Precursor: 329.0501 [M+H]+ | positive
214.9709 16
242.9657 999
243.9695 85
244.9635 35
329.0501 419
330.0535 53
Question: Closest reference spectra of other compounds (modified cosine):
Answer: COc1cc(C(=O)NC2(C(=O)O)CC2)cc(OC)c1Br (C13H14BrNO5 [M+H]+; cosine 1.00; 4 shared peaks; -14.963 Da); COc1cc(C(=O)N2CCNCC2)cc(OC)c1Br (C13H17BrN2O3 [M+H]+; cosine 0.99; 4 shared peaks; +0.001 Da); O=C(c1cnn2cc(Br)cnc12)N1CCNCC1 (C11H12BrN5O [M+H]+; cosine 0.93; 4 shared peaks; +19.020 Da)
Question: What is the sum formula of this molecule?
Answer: C13H17BrN2O3
Question: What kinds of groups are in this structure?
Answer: amide; methoxy; primary amine; benzene ring; pyrrolidine; aryl bromide
Question: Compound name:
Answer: 1-(4-bromo-3,5-dimethoxybenzoyl)pyrrolidin-3-amine
Question: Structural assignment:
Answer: COc1cc(C(=O)N2CCC(N)C2)cc(OC)c1Br
Question: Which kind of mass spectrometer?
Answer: Bruker timsTOF Pro 2
Question: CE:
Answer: 20 eV
Question: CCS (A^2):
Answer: 169.7
